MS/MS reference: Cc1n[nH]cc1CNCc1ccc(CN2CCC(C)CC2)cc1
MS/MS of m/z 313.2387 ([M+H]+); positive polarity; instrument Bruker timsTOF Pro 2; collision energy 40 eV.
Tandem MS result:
m/z, интенсивность, отнесение
93.0702, 0.08, C7H9+
95.0608, 1.00, C5H7N2+
105.0703, 0.06, C8H9+
119.0733, 0.04, C8H9N+
120.0812, 0.39, C8H10N+
132.0811, 0.03, C9H10N+
185.1076, 0.03, C12H13N2+
187.1236, 0.04, C12H15N2+
